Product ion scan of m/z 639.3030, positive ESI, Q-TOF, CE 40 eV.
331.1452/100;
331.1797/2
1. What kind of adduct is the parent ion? [2M+Na]+
2. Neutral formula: C16H24N2O2S
3. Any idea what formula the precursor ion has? C32H48N4NaO4S2+
